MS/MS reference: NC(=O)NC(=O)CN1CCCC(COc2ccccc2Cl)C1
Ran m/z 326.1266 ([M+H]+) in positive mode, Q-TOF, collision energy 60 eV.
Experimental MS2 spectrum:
strong (>30%): 82.066 96.081 110.097 112.113
medium (5-30%): 77.040 94.066 99.056 103.054 111.000 113.016 125.016 141.011
